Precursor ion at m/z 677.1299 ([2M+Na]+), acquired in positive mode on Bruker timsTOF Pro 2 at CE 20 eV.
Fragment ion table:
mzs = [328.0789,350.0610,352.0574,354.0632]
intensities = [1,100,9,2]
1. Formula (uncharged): C13H17N3O3S2
